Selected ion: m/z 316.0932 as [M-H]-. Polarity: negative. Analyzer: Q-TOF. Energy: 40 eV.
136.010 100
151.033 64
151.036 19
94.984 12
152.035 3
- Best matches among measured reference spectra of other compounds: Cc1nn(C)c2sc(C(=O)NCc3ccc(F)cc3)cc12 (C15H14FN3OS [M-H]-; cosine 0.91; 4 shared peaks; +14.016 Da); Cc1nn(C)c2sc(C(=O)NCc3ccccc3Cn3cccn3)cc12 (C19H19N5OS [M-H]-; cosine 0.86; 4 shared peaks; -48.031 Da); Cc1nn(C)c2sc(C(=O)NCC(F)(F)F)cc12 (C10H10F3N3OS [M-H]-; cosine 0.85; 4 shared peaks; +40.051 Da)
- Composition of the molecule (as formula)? C16H16FN3OS
- What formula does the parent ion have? C16H15FN3OS-
- Which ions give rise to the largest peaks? 151.033 C7H7N2S-; 136.010 C6H4N2S-
- Structural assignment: Cn1nc(C)c2cc(C(=O)NCc3ccc(C)c(F)c3)sc21
